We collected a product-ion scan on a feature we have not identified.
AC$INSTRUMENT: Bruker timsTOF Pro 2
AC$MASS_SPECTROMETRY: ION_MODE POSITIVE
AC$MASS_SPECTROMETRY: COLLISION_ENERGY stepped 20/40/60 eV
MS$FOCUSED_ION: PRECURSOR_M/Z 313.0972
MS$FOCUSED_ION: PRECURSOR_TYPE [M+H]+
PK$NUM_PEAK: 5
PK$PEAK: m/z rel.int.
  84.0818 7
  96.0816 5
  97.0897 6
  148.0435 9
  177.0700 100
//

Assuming [M+H]+, what neutral mass results? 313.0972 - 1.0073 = 312.0899 Da.
Formula: C12H16N4O4S, +2.2 ppm, RDBE 7 (one of 57 candidates at 10 ppm).
Explaining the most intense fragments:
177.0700 C6H13N2O2S+, loss of C6H4N2O2
148.0435 C5H10NO2S+, loss of C7H7N3O2
97.0897 C6H11N+, loss of C6H6N3O4S
96.0816 C6H10N+, loss of C6H7N3O4S
84.0818 C5H10N+, loss of C7H7N3O4S; tetrahydropyridinium (piperidine type)
Give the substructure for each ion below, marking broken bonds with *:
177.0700 *CN1CCC(S(N)(=O)=O)CC1
97.0897 *CN1CCC(*)CC1
96.0816 *CN1CCC(*)CC1
84.0818 *C1CCN(*)CC1
What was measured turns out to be NS(=O)(=O)C1CCN(Cc2nc(-c3ccco3)no2)CC1, i.e. C12H16N4O4S.
